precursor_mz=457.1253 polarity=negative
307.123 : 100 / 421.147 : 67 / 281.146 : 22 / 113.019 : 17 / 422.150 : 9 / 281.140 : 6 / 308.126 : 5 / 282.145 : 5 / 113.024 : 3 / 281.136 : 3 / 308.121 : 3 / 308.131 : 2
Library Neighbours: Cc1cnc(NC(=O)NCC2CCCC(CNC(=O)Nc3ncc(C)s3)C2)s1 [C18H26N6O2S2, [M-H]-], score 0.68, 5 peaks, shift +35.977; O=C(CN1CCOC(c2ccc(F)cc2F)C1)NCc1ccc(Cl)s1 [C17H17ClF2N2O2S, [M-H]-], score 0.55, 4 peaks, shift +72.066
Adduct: [M+Cl]-
Candidate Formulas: C18H26N6O2S2 (+0.1 ppm), C12H32Cl2N8S2 (-2.2 ppm), C14H26N6O7S (-5.8 ppm), C14H32ClFN4O3S2 (-7.0 ppm), C16H33F2O4PS2 (+7.8 ppm); 192 CHNOPSFCl formulas within 10 ppm
Formula: C18H26N6O2S2
Smiles: C(=O)(NCC1CCCC(CNC(=O)Nc2nc(C)cs2)C1)Nc1nc(C)cs1
Instrument: Bruker timsTOF Pro 2
Collision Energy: stepped 20/40/60 eV
Ccs: 214.8
